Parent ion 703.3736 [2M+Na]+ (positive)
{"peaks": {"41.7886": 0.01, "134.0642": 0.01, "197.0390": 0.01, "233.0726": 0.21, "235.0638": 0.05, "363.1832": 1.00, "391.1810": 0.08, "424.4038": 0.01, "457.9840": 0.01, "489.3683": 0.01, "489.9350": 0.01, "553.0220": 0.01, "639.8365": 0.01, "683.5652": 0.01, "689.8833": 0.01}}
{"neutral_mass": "340.1933", "formula": "C16H28N4O2S", "smiles": "CC(C)(C)c1csc(CCNC(=O)NCCN2CCOCC2)n1", "instrument": "Bruker timsTOF Pro 2", "collision_energy": "stepped 20/40/60 eV", "ccs": "268.7"}
